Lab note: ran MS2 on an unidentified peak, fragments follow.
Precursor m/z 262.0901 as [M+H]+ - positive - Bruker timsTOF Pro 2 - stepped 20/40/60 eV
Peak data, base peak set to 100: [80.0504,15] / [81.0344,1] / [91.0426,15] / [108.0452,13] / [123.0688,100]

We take [M+H]+, so the intact neutral weighs 262.0901 - 1.0073 = 261.0828 Da.
Filtering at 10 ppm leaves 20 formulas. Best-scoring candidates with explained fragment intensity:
C7H15N7S2 -0.8 ppm, 100%
C8H14F3NO5 +1.6 ppm, 100%
C14H15NO2S +1.8 ppm, 100%
C10H15NO7 -7.8 ppm, 100%
Candidates C14H15NO2S and C7H15N7S2 share identical fragment coverage; final call C14H15NO2S (+1.8 ppm, RDBE 8).
Annotated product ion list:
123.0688 C7H9NO+, loss of C7H7OS
108.0452 C6H6NO+, loss of C8H10OS
91.0426 C6H5N+, loss of C8H11O2S
80.0504 C5H6N+, loss of C9H10O2S
Each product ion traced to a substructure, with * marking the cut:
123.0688 *Cc1cccc(OC)n1
108.0452 *c1cccc(OC)n1
91.0426 *Cc1cccc(*)n1
80.0504 *c1cccc(*)n1
Best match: 2-methoxy-6-[(4-methylbenzenesulfinyl)methyl]pyridine (C14H15NO2S), SMILES COc1cccc(CS(=O)c2ccc(C)cc2)n1
